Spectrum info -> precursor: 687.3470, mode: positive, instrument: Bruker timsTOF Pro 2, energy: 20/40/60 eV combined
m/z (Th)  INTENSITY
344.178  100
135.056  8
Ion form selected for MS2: [2M+H]+
State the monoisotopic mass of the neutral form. 343.1696
Best-fit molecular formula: C19H22FN3O2
Formula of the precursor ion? C38H45F2N6O4+
Q: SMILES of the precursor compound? CNc1ccc(C(=O)N2CCC(CO)(Cc3ccc(F)cc3)C2)cn1
